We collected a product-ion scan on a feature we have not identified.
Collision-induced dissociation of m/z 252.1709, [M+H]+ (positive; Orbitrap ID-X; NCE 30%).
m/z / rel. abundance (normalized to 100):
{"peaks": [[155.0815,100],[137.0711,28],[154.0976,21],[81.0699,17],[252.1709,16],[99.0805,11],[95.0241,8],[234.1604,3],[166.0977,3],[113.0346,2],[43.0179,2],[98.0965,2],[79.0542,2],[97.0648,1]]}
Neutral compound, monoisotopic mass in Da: 251.1634. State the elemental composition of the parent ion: C13H22N3O2+. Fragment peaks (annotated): 154.0976 C7H12N3O+; 137.0711 C7H9N2O+; 99.0805 C6H11O+; 95.0241 C4H3N2O+; 81.0699 C6H9+. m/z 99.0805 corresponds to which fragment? C6H11O+. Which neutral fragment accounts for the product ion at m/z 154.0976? C6H10O. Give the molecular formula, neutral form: C13H21N3O2. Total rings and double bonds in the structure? 5. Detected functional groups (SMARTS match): amide, pyrazole. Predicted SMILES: C1CCCC(CNC(=O)c2ccn(C(C)C)n2)O1.
